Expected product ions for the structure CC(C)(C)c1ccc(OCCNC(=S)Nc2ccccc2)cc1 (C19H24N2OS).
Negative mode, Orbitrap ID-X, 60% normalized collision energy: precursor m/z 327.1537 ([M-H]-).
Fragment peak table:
High (> 30 %): 117.045 / 149.096
Mid (5–30 %): 57.975 / 133.065
Low (≤ 5 %): 92.050
